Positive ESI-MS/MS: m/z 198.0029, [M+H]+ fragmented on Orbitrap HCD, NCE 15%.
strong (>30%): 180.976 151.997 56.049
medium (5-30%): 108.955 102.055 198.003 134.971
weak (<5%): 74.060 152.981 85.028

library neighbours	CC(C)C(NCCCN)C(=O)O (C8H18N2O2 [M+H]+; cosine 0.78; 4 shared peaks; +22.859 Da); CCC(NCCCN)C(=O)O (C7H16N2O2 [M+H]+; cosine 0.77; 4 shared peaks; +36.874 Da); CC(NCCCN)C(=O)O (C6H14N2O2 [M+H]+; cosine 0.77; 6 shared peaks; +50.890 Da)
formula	C5H11NO2Se
neutral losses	H3N (ammonia) to 180.976, CH2O2 (formic acid (or H2O + CO)) to 151.997
class	Organic acids and derivatives > Carboxylic acids and derivatives > Amino acids, peptides, and analogues
np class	Amino acids and Peptides > Small peptides
groups	carboxylic acid, primary amine
smiles	C[Se]CCC(N)C(=O)O
name	L-selenomethionine
